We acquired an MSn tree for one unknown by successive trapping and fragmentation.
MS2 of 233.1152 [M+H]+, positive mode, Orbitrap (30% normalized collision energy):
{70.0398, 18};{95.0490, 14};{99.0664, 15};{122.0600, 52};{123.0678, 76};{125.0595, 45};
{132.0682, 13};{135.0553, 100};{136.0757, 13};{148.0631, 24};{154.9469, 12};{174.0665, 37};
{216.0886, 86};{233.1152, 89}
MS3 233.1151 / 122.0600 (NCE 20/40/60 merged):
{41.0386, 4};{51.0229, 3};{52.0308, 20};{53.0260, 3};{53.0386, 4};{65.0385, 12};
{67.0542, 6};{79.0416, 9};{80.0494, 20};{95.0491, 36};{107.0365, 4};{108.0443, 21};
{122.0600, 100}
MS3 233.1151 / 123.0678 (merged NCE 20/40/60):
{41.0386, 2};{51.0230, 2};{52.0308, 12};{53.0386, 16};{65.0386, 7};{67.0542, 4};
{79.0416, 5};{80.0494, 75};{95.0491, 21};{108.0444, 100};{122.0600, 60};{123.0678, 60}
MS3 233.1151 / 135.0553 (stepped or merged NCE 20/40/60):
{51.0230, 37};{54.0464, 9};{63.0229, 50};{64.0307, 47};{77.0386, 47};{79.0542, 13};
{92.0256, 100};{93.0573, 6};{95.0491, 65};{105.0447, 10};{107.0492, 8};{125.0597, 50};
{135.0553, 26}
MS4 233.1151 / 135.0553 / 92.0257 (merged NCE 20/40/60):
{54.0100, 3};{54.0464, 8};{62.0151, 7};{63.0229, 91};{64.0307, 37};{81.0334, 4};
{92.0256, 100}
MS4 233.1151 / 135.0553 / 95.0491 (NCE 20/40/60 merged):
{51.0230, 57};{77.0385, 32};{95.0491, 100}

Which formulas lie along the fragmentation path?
C10H13N6O+, minus C3H6N4 gives C7H7N2O+, minus CH3N2 gives C6H4O+
C10H13N6O+, minus C3H6N4 gives C7H7N2O+, minus CN2 gives C6H7O+
Deduce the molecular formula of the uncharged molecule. C10H12N6O
SMILES: COc1ccc(N=Nc2c(N)n[nH]c2N)cc1
